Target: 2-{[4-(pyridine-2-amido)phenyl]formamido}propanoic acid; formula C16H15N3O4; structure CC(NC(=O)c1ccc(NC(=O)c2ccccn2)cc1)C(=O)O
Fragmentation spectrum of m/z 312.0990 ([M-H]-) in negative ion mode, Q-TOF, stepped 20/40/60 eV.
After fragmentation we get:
147.057 2
197.072 45
227.082 2
240.113 10
266.092 3
268.109 100
312.099 80
Collision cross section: 199.5
